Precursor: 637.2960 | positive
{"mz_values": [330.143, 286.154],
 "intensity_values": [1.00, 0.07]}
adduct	[2M+Na]+
formula	C15H21N3O4
fragments	330.143 C15H21N3NaO4+
rdbe	7
instrument	Bruker timsTOF Pro 2
collision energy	40 eV
ccs	238.5
